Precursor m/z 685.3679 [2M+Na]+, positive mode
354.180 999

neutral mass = 331.1896
formula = C18H25N3O3
instrument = Bruker timsTOF Pro 2
collision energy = 20/40/60 eV combined
ccs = 254.7
